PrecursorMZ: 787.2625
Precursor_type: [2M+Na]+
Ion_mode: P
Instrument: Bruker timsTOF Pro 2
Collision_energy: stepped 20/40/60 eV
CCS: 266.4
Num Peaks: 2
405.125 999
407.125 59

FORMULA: C21H22N2O3S
PRECURSOR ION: C42H44N4NaO6S2+
